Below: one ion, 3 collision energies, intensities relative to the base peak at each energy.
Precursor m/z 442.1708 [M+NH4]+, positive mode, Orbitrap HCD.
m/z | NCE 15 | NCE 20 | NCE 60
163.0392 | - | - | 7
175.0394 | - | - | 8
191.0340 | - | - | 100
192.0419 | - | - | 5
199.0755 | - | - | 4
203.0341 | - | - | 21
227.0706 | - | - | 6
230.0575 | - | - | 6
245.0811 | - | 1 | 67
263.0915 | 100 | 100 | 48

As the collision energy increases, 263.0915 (C14H15O5+) gives way to 191.0340 (C10H7O4+) as the dominant ion.
1. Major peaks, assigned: 263.0915 C14H15O5+, 245.0811 C14H13O4+, 203.0341 C11H7O4+, 191.0340 C10H7O4+
2. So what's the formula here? C20H24O10
3. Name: Isorutarin
4. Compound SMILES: CC(C)(OC1OC(CO)C(O)C(O)C1O)C1Cc2cc3ccc(=O)oc3c(O)c2O1
5. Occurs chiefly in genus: Ruta
